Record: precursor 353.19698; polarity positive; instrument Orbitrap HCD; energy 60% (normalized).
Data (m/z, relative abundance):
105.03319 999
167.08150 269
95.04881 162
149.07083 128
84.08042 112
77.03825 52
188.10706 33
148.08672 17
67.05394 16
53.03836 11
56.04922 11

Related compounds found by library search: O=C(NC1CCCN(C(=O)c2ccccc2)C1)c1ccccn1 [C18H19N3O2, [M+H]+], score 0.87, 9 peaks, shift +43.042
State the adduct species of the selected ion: [M+H]+
Based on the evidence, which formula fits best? C20H24N4O2
Ion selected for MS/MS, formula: C20H25N4O2+
Identify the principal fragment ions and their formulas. 149.07083 C8H9N2O+; 105.03319 C7H5O+; 95.04881 C6H7O+
Which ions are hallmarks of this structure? 105.03319 = benzoyl, 84.08042 = tetrahydropyridinium (piperidine type), 77.03825 = phenyl
Give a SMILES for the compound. c1ccccc1C(=O)N1CCCC(NC(=O)c2n[nH]c3c2CCCC3)C1
